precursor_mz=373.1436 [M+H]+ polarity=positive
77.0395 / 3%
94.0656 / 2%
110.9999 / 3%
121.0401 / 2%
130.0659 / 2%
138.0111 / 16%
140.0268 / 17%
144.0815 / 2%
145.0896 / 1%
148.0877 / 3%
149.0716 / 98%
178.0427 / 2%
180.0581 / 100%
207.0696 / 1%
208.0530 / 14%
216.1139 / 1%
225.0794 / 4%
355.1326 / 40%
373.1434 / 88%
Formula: C19H21ClN4O2
Fragments: 355.1326 C19H20ClN4O+; 180.0581 C10H11ClN+; 149.0716 C8H9N2O+; 140.0268 C7H7ClN+; 138.0111 C7H5ClN+
Smiles: O=C(NC1CCCN(c2ccccc2Cl)C1=O)c1[nH]nc2c1CCCC2
Instrument: Bruker timsTOF Pro 2
Collision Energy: stepped 20/40/60 eV
Ccs: 189.6
